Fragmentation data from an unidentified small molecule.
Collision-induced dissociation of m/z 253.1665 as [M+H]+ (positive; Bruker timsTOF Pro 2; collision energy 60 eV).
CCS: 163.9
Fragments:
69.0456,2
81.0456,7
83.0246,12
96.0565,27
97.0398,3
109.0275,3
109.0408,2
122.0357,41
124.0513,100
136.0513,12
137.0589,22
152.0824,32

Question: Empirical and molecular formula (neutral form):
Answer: C12H20N4O2
Question: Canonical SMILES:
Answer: n1c(CC)cc(NC(=O)N2CCC(CO)C2)n1C
